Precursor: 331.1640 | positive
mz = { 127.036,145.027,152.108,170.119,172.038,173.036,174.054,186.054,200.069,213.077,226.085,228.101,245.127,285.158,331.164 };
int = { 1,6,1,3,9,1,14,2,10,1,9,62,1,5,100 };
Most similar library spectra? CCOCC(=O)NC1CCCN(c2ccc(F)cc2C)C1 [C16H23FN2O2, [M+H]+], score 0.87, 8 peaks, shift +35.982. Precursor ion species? [M+H]+. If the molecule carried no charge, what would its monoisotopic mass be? 330.1555. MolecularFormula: C16H21F3N2O2. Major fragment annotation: 285.158 C15H20F3N2+, 228.101 C12H13F3N+, 226.085 C14H12NO2+, 200.069 C10H9F3N+, 174.054 C8H7F3N+. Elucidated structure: CC(C)(O)C(=O)NC1CCN(c2cccc(C(F)(F)F)c2)CC1. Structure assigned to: 2-hydroxy-2-methyl-N-{1-[3-(trifluoromethyl)phenyl]piperidin-4-yl}propanamide. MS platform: Bruker timsTOF Pro 2. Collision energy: stepped 20/40/60 eV. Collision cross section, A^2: 175.8.
